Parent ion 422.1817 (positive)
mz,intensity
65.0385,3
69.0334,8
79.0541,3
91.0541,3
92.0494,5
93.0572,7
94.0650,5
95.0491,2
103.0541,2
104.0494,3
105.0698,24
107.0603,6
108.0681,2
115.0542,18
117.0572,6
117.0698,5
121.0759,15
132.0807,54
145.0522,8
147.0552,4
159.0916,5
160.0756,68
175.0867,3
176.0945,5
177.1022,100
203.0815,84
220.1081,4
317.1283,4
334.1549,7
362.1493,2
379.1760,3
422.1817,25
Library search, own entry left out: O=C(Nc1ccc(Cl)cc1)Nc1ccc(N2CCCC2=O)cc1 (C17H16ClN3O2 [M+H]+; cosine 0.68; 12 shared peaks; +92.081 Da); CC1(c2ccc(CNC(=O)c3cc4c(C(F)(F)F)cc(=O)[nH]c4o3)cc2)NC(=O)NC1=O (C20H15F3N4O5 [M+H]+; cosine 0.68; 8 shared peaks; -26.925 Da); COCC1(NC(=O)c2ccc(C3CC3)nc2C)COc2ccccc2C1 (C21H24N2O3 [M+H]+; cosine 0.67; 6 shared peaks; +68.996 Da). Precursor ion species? [M+H]+. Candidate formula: C22H23N5O4. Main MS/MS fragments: 203.0815 C11H11N2O2+; 177.1022 C10H13N2O+; 160.0756 C10H10NO+. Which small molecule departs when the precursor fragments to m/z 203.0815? C11H13N3O2. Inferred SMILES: C(NC(=O)Nc1ccc(N2CCCC2=O)cc1)c1ccc(C2(C)NC(=O)NC2=O)cc1. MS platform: Orbitrap ID-X, MSn scans merged into one pseudo-MS2. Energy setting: merged NCE 20/30/40/60.
